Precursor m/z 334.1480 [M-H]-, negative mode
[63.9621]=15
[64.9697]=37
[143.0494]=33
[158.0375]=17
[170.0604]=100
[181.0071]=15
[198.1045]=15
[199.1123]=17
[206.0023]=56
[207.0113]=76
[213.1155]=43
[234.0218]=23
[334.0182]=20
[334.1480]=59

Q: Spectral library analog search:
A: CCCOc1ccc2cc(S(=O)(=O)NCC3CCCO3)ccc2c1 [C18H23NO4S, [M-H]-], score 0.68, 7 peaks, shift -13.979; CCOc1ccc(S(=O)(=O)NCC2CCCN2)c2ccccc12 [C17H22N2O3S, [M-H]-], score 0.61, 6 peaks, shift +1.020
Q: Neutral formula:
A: C18H25NO3S
Q: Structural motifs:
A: sulfonamide, benzene ring
Q: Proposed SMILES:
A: CCCCOc1ccc2cc(S(=O)(=O)NCC(C)C)ccc2c1
Q: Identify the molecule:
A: 6-butoxy-N-isobutyl-2-naphthalenesulfonamide
Q: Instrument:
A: Orbitrap ID-X
Q: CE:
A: NCE 45%
